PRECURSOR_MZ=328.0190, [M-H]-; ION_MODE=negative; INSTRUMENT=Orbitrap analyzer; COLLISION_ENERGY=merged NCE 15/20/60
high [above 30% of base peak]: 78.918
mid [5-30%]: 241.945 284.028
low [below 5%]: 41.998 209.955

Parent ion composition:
C13H15BrNO4-
Interpret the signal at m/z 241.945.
C8H5BrNO3-
Which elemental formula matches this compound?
C13H16BrNO4
Substructure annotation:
carboxylic acid, carbamate, benzene ring, aryl bromide
SMILES:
CC(C)(C)OC(=O)NC(C(=O)O)c1ccccc1Br
